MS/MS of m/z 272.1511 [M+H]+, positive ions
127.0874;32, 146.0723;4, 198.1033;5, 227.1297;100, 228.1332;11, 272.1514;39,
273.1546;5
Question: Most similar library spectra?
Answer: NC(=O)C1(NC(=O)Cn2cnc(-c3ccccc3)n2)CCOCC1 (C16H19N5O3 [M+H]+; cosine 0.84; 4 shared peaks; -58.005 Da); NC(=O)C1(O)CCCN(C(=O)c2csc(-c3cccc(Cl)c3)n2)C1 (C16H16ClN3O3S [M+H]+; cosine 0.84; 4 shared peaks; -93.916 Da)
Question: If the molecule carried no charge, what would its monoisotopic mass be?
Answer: 271.1433
Question: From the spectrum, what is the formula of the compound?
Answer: C14H17N5O
Question: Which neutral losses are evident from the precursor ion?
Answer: CH3NO (formamide (or NH3 + CO)) to 227.1297
Question: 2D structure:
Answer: NC(=O)CN1CCCC1c1nc(-c2ccccc2)n[nH]1
Question: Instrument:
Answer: Bruker timsTOF Pro 2
Question: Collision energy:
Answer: 20 eV
Question: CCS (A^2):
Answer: 163.8
